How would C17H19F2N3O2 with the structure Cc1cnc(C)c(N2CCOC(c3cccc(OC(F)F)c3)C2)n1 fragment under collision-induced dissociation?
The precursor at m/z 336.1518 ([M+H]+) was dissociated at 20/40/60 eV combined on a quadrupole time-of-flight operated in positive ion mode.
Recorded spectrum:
336.1530  100
109.0765  22
227.1183  9
182.0849  9
150.1029  8
183.0915  7
123.0891  5
168.0700  5
Ion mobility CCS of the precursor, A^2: 171.1
